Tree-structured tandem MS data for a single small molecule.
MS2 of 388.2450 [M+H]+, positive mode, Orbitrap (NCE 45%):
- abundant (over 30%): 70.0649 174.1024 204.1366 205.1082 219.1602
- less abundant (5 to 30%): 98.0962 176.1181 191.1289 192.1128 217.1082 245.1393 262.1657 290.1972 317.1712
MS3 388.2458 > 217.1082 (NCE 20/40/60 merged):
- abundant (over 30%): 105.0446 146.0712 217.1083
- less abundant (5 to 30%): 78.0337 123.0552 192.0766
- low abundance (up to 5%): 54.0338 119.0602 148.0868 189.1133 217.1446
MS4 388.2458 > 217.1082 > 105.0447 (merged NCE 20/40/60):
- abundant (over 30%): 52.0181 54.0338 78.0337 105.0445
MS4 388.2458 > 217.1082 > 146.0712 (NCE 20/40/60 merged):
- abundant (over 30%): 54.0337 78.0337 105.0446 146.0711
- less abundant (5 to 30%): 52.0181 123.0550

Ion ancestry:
C19H30N7O2+ -(C8H17N3O)-> C11H13N4O+ -(C5H8N2O)-> C6H5N2+
C19H30N7O2+ -(C8H17N3O)-> C11H13N4O+ -(C3H5NO)-> C8H8N3+
- Proposed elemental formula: C19H29N7O2
- Structural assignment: CCc1noc(CN(C)C(=O)c2nc(C)c(C)c(N3CCC(N(C)C)C3)n2)n1
